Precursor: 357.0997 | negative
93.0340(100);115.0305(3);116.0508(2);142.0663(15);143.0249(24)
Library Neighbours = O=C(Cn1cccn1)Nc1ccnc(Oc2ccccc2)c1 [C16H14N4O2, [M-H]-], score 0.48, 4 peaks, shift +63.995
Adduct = [M-H]-
Candidate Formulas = C13H19F4N2O3P (+0.1 ppm), C20H14N4O3 (+1.1 ppm), C18H16F2N4S (+1.7 ppm), C17H18N4O3S (-8.3 ppm), C17H24Cl2N2S (+9.1 ppm); 106 CHNOPSFCl formulas within 10 ppm
Formula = C20H14N4O3
Fragments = 143.0249 C8H3N2O-, 142.0663 C10H8N-, 93.0340 C6H5O-
Smiles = O=C(Nc1cccc(-c2nnco2)c1)c1ccc(Oc2ccccc2)nc1
Instrument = Bruker timsTOF Pro 2
Collision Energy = 60 eV
Ccs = 193.9
